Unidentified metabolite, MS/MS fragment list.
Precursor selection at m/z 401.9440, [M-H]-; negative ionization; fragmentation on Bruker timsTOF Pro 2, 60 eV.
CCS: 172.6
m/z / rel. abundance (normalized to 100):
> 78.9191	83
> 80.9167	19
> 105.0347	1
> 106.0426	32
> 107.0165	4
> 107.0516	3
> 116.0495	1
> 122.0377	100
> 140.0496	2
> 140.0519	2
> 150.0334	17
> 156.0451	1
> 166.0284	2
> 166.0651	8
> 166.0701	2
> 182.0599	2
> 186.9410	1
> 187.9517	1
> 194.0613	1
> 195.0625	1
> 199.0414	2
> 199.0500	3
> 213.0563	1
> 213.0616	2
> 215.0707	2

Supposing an [M-H]- ion, M works out to 401.9440 + 1.0073 = 402.9513 Da.
Elemental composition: C14H11BrFNO5S, -3.1 ppm, RDBE 9.
Product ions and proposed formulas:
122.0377 C7H6O2-, loss of C7H4BrFNO3S
106.0426 C7H6O-, loss of C7H4BrFNO4S
78.9191 Br-, loss of C14H10FNO5S; bromide
What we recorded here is 3-[(2-bromo-4-fluorophenyl)sulfamoyl]-2-hydroxy-5-methylbenzoic acid, with formula C14H11BrFNO5S and SMILES Cc1cc(C(=O)O)c(O)c(S(=O)(=O)Nc2ccc(F)cc2Br)c1.
